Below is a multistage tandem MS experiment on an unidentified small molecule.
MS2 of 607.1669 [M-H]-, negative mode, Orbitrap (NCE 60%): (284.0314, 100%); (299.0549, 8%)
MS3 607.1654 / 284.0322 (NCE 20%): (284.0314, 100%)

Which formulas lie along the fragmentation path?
C28H31O15-, minus C13H23O9 gives C15H8O6-
Which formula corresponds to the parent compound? C28H32O15
Which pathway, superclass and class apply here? Shikimates and Phenylpropanoids / Flavonoids / Flavones
Please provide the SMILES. COc1ccc(-c2cc(=O)c3c(O)cc(OC4OC(COC5OC(C)C(O)C(O)C5O)C(O)C(O)C4O)cc3o2)cc1O
What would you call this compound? diosmin
